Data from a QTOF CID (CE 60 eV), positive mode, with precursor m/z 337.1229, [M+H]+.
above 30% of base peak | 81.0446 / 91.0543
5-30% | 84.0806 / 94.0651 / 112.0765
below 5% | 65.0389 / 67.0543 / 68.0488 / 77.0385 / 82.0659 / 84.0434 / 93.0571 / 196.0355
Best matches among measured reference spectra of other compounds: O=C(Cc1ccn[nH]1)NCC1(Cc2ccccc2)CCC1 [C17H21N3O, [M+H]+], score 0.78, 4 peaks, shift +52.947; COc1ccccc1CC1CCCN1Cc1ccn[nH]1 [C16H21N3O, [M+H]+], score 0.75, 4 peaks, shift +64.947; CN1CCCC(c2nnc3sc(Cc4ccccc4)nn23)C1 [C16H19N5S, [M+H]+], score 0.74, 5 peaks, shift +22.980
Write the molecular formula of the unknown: C16H18ClFN4O
Precursor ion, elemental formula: C16H19ClFN4O+
Main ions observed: 94.0651 C6H8N+, 84.0806 C5H10N+, 81.0446 C4H5N2+
Candidate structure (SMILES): O=C(Nc1ccc(F)c(Cl)c1)C1CCN(Cc2c[nH]cn2)CC1
